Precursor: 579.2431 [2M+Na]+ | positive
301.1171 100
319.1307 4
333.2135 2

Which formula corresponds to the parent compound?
C14H18N2O4
Instrument:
Bruker timsTOF Pro 2
Energy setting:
stepped 20/40/60 eV
CCS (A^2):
230.1
